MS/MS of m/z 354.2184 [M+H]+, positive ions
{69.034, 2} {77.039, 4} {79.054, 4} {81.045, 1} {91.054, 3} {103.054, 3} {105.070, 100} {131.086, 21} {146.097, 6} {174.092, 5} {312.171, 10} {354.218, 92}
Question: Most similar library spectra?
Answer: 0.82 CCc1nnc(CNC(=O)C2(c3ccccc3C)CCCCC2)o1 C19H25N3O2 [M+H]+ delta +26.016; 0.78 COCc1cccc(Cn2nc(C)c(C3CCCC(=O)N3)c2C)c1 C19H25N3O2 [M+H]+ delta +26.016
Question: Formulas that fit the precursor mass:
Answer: C14H27N9S (+0.3 ppm), C21H27N3O2 (+2.3 ppm), C11H25F2N9O2 (+3.4 ppm), C14H24FN9O (+6.6 ppm), C14H32N3O5P (+9.0 ppm); 31 CHNOPSFCl formulas within 10 ppm
Question: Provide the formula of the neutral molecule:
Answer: C21H27N3O2
Question: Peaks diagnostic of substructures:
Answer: 91.054 = benzyl/tropylium, 77.039 = phenyl
Question: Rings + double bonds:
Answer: 10
Question: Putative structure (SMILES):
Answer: CC(C)n1cc(C2OCCC2C(=O)N2CCCc3ccccc3C2)cn1
Question: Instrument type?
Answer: Bruker timsTOF Pro 2
Question: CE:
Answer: 20/40/60 eV combined
Question: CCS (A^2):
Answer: 183.0
